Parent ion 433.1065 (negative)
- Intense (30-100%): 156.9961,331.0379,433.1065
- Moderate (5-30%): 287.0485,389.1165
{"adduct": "[M-H]-", "neutral_mass": "434.1148", "formula": "C20H22N2O7S", "precursor_ion": "C20H21N2O7S-", "fragments": "389.1165 C19H21N2O5S-; 331.0379 C15H11N2O5S-; 156.9961 C6H5O3S-", "groups": "carboxylic acid; ester; amide; aniline nitrogen; sulfonamide; benzene ring", "name": "Sivelestat", "smiles": "CC(C)(C)C(=O)Oc1ccc(S(=O)(=O)Nc2ccccc2C(=O)NCC(=O)O)cc1", "instrument": "Orbitrap ID-X", "collision_energy": "NCE 20"}
